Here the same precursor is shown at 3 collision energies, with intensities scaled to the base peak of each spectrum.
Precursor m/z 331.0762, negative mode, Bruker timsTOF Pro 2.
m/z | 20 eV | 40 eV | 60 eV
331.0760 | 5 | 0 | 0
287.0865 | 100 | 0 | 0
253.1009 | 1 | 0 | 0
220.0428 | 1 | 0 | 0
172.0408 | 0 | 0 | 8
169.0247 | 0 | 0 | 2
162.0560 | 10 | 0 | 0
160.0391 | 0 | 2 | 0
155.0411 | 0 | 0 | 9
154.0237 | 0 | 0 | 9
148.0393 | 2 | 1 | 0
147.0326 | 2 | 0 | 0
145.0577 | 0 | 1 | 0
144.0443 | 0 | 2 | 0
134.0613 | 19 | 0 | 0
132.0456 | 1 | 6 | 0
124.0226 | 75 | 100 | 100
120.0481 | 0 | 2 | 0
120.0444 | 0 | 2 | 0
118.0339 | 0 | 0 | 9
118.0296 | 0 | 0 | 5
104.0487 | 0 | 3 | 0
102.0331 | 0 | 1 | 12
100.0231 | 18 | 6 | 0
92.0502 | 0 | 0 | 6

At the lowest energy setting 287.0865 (C15H15N2O2S-) is the base peak; at the highest, 124.0226 (C6H6NS-) is.
ADDUCT: [M-H]-
FORMULA: C16H16N2O4S
SMILES: COc1cc(CNC(=O)c2csc(C3CC3)n2)ccc1C(=O)O
